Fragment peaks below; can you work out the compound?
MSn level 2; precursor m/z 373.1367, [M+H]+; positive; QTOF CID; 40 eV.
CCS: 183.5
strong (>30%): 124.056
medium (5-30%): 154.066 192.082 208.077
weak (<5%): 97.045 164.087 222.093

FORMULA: C20H18F2N2O3
SMILES: O=C1CCC(C(=O)N2CCOc3cccc(F)c32)CN1c1cccc(F)c1
NAME: 5-(5-fluoro-3,4-dihydro-2H-1,4-benzoxazine-4-carbonyl)-1-(3-fluorophenyl)piperidin-2-one
